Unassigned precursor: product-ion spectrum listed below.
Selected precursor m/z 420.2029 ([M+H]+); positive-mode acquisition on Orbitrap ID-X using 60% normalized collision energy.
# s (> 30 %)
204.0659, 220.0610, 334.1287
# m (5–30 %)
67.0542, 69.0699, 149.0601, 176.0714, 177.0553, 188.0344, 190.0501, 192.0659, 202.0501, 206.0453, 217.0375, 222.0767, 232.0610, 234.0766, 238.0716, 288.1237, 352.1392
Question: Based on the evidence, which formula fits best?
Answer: C22H29NO7
Question: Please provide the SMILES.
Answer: CCC(C)C(C(=O)O)N1Cc2c(OCC=C(C)C)c(C)c(OC)c(C(=O)O)c2C1=O
